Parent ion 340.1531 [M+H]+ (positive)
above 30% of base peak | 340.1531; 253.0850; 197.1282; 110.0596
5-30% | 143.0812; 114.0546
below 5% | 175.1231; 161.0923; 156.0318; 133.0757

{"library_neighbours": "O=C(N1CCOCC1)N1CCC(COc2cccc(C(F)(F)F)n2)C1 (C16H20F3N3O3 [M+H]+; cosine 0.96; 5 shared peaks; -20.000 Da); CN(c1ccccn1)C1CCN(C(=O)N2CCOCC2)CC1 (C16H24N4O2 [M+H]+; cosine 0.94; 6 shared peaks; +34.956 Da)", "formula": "C15H22ClN5O2", "precursor_ion": "C15H23ClN5O2+", "fragments": "253.0850 C11H14ClN4O+; 197.1282 C10H17N2O2+; 143.0812 C6H11N2O2+; 114.0546 C5H8NO2+; 110.0596 C6H8NO+", "rdbe": "7", "smiles": "c1(Cl)cnc(N(C)C2CCN(C(=O)N3CCOCC3)CC2)nc1", "instrument": "Orbitrap ID-X", "collision_energy": "NCE 20"}
